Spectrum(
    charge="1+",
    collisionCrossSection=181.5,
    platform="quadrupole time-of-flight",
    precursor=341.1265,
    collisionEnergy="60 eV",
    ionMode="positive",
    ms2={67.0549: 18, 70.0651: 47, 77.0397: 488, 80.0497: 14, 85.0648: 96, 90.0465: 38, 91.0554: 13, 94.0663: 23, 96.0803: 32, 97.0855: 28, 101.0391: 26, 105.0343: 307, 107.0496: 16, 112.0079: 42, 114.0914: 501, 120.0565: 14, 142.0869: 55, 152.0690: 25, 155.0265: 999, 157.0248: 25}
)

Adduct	[M+H]+
Neutral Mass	340.1190
Precursor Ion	C16H22ClN2O4+
Fragments	155.0265 C8H8ClO+, 114.0914 C6H12NO+, 105.0343 C7H5O+, 85.0648 C5H9O+, 77.0397 C6H5+
Diagnostic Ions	77.0397 = phenyl
Formula	C16H21ClN2O4
Rdbe	7
Groups	amide; lactam; alcohol; methoxy; benzene ring; aryl chloride
Smiles	COc1ccc(CNC(=O)CN2CCCCC(O)C2=O)cc1Cl
